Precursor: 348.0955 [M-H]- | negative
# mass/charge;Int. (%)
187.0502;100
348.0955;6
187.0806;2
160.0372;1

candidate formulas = C8H21Cl2N7O4 (-1.2 ppm), C17H14F3N3O2 (-3.0 ppm), C8H16F4N7O2P (-3.3 ppm), C9H16ClF4N7O (-3.8 ppm); 44 CHNOPSFCl formulas within 5 ppm
formula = C17H14F3N3O2
smiles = Cc1cc(C)n(CC(=O)Nc2ccccc2C(F)(F)F)c(=O)c1C#N
instrument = Orbitrap ID-X
collision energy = NCE 15
